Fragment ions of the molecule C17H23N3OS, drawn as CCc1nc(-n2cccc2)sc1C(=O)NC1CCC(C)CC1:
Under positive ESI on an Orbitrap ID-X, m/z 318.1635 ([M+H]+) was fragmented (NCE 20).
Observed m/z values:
over 30%: 318.163
5 to 30%: 205.043 / 222.070
up to 5%: 179.064 / 219.058
